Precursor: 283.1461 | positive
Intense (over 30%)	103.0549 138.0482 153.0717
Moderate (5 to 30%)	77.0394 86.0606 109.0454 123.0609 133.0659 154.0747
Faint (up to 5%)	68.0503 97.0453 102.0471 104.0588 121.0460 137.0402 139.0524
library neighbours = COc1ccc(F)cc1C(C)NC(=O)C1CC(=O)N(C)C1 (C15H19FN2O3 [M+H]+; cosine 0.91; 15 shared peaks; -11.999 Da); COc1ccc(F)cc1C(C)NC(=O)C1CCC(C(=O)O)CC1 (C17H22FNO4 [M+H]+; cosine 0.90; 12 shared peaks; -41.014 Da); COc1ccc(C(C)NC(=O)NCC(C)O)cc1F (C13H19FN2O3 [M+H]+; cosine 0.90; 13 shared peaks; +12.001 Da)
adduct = [M+H]+
formula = C14H19FN2O3
fragments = 153.0717 C9H10FO+; 138.0482 C8H7FO+; 86.0606 C4H8NO+
name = N-[1-(5-fluoro-2-methoxyphenyl)ethyl]-4-hydroxypyrrolidine-2-carboxamide
smiles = c1cc(OC)c(C(C)NC(=O)C2CC(O)CN2)cc1F
instrument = Bruker timsTOF Pro 2
collision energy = 40 eV
ccs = 168.0
